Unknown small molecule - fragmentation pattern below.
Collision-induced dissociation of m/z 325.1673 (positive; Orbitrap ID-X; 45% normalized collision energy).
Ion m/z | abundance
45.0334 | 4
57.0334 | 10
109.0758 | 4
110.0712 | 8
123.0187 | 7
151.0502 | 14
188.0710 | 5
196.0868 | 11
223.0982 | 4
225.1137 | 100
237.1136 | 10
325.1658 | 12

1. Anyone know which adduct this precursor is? [M+H]+
2. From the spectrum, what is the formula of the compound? C17H25ClN2O2
3. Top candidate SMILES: CC(C)CNC(=O)N1CCC(C(O)c2ccc(Cl)cc2)CC1
